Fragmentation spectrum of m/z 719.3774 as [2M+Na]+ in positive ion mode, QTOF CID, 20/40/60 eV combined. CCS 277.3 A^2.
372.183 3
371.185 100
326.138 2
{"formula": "C21H24N4O", "precursor_ion": "C42H48N8NaO2+", "fragments": "371.185 C21H24N4NaO+"}
